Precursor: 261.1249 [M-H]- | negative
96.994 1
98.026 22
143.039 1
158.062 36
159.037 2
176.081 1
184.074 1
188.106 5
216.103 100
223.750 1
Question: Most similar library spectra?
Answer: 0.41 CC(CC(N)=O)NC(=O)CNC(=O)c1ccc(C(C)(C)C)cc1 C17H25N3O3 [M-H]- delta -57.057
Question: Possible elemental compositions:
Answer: C14H18N2O3 (+1.7 ppm), C12H20F2N2S (+2.5 ppm), C8H19N6O2P (+5.6 ppm), C9H18F4N2O2 (+6.6 ppm), C7H15FN8O2 (+7.5 ppm); 13 CHNOPSFCl formulas within 10 ppm
Question: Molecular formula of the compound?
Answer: C14H18N2O3
Question: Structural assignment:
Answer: Cc1cccc(C)c1C(=O)N1CCC(O)(C(N)=O)C1
Question: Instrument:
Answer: Bruker timsTOF Pro 2
Question: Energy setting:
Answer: 20/40/60 eV combined
Question: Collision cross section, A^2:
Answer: 184.6
